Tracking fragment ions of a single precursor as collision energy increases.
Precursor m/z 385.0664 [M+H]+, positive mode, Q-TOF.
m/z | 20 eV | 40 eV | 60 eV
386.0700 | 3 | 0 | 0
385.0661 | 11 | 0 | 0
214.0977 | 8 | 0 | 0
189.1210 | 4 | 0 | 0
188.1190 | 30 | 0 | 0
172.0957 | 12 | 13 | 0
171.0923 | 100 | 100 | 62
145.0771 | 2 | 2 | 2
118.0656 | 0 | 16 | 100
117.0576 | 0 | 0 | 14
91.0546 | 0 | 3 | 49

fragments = 188.1190 C11H14N3+, 171.0923 C11H11N2+
formula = C18H17BrN4O
smiles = CC(NC(=O)Nc1ccc(Br)cc1)c1nc(-c2ccccc2)c[nH]1
